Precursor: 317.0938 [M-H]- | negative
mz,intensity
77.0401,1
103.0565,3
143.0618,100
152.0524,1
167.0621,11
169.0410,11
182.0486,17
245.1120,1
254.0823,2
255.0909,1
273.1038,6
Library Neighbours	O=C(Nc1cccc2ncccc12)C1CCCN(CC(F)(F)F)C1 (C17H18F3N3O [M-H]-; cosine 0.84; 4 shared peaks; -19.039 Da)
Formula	C19H14N2O3
Precursor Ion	C19H13N2O3-
Fragments	182.0486 C11H6N2O-; 169.0410 C10H5N2O-; 143.0618 C9H7N2-
Smiles	O=C1OC(C(=O)Nc2cccc3ncccc23)Cc2ccccc21
Instrument	Bruker timsTOF Pro 2
Collision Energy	40 eV
Ccs	172.9
